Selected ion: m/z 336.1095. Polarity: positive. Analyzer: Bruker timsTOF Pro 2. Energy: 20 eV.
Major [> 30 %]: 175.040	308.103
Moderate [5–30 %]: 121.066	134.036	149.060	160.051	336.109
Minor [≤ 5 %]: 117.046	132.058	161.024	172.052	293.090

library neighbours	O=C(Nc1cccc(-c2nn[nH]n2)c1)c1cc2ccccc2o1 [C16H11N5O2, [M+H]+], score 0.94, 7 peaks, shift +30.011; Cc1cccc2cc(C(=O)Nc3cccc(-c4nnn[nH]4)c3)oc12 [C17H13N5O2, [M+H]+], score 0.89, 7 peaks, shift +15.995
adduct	[M+H]+
neutral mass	335.1018
candidate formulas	C17H13N5O3 (+1.1 ppm), C9H14F5N5O3 (+1.6 ppm), C11H20F3NO5S (+2.4 ppm), C11H24Cl2FN3OS (+6.3 ppm), C15H12F3N5O (+8.4 ppm); 71 CHNOPSFCl formulas within 10 ppm
formula	C17H13N5O3
precursor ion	C17H14N5O3+
fragments	175.040 C10H7O3+; 149.060 C9H9O2+; 121.066 C8H9O+
smiles	COc1cccc2cc(C(=O)Nc3cccc(-c4nnn[nH]4)c3)oc12
